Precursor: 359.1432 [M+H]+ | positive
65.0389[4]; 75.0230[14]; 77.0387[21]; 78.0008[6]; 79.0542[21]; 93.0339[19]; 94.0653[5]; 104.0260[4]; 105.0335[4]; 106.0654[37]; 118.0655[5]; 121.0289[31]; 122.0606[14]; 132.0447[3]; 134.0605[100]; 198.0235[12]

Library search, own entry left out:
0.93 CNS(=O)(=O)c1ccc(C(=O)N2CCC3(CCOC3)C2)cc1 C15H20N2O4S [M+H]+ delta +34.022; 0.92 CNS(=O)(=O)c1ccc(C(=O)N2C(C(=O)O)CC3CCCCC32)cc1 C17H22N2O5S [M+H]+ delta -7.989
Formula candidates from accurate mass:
C19H22N2O3S (+2.3 ppm), C15H28ClFO4S (-6.0 ppm), C16H26N2O3S2 (-7.2 ppm); 90 CHNOPSFCl formulas within 10 ppm
Based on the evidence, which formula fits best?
C19H22N2O3S
Precursor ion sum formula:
C19H23N2O3S+
Key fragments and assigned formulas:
198.0235 C8H8NO3S+, 134.0605 C8H8NO+, 106.0654 C7H8N+, 93.0339 C6H5O+, 79.0542 C6H7+, 78.0008 CH4NOS+, 77.0387 C6H5+, 75.0230 C6H3+
SMILES:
CNS(=O)(=O)c1ccc(C(=O)N2CC(C(C)C)c3ccccc32)cc1
Instrument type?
Bruker timsTOF Pro 2
CE:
60 eV
CCS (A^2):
188.7
